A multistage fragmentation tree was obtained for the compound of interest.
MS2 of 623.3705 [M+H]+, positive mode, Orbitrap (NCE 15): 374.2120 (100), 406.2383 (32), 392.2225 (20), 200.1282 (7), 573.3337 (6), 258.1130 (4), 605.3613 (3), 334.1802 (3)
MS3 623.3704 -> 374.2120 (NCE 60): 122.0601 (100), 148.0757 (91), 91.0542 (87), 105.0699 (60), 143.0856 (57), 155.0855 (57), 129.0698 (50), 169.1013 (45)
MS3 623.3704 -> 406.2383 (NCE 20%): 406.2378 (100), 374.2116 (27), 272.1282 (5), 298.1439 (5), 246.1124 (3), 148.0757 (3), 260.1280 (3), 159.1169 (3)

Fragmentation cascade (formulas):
C36H51N2O7+ -(C11H23NO5)-> C25H28NO2+
C36H51N2O7+ -(C10H19NO4)-> C26H32NO3+
Suggest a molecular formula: C36H50N2O7. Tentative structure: COC1C=CC=CC=CCC(OC(=O)C(C)NC(=O)C2CCCCC2)C(C)C(O)C(C)=CCCc2cc(O)cc(c2)NC(=O)C1. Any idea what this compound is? Trienomycin A.
